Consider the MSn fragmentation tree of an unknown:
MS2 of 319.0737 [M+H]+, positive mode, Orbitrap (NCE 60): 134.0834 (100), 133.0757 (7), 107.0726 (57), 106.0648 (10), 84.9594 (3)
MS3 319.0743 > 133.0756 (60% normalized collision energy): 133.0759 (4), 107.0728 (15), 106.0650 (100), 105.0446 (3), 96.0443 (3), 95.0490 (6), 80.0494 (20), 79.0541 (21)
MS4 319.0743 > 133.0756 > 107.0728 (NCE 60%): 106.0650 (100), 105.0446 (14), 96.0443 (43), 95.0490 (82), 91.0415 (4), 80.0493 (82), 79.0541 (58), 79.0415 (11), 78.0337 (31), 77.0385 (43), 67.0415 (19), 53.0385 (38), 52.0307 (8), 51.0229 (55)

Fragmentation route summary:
C15H15N2O4S+ -(C7H6O4S)-> C8H9N2+ -(CN)-> C7H9N+
Question: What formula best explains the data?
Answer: C15H14N2O4S
Question: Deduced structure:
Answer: O=S(=O)(Nc1cnc2c(c1)CCC2)c1cccc2c1OCO2
